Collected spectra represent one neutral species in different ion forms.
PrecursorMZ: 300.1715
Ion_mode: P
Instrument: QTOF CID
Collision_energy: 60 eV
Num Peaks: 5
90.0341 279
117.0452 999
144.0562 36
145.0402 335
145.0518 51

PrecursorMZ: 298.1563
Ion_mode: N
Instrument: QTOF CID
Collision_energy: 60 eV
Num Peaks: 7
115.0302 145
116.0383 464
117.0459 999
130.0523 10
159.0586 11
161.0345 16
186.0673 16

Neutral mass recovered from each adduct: 299.1642 from 300.1715 as [M+H]+, 299.1636 from 298.1563 as [M-H]-.
{"formula": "C17H21N3O2", "fragments": "from the [M+H]+ precursor, 145.0402 C8H5N2O+, 144.0562 C8H6N3+, 117.0452 C7H5N2+", "smiles": "C12(CCCC1)COCCN(C(=O)c1cccc3[nH]cnc13)C2"}
